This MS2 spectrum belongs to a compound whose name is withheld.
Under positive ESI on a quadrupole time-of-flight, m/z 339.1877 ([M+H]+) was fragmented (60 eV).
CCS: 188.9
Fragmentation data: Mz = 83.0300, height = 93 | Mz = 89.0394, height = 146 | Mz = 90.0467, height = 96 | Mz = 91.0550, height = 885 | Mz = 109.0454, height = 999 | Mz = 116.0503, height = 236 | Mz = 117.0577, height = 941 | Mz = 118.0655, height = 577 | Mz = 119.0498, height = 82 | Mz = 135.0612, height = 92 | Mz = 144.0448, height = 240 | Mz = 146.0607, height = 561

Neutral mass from [M+H]+: 339.1877 - 1.0073 = 338.1804 Da.
formula_candidates=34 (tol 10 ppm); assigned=C21H23FN2O; error=+2.9 ppm; rdbe=11
Explaining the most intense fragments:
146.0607 C9H8NO+, loss of C12H16FN
144.0448 C9H6NO+, loss of C12H18FN
118.0655 C8H8N+, loss of C13H16FNO
117.0577 C8H7N+, loss of C13H17FNO
109.0454 C7H6F+, loss of C14H18N2O; fluorobenzyl
Rough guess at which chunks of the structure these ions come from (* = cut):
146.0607 *C(=O)c1ccc2c(c1)CNC2
144.0448 *C(=O)c1ccc2c(c1)CNC2
118.0655 *c1ccc2c(c1)CNC2
117.0577 *c1ccc2c(c1)CNC2
Verdict: O=C(c1ccc2c(c1)CNC2)N1CCC(Cc2ccccc2F)CC1 (formula C21H23FN2O).
